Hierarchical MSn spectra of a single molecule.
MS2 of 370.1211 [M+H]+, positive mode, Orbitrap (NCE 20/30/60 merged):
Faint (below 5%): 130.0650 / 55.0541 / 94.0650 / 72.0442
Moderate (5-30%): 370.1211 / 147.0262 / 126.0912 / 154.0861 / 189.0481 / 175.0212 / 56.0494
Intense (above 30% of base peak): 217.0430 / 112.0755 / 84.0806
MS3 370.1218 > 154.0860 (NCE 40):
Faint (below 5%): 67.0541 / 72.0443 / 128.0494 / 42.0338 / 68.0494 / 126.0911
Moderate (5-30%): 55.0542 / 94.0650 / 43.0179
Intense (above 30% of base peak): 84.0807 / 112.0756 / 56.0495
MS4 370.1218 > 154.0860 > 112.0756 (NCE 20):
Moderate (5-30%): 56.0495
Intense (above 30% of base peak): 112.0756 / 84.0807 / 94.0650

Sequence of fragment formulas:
C19H20N3O3S+ -(C11H8N2OS)-> C8H12NO2+ -(C2H2O)-> C6H10NO+
{"formula": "C19H19N3O3S", "smiles": "CC(=O)N1CCC(C(=O)Nc2nc(-c3cc4ccccc4o3)cs2)CC1"}
